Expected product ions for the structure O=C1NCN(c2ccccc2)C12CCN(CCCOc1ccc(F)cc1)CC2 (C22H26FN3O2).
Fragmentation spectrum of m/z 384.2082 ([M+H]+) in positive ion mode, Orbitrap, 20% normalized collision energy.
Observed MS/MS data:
98.0601 59
106.0652 10
112.0758 2
138.0914 4
141.1023 26
250.1242 15
279.1508 100
384.2085 49
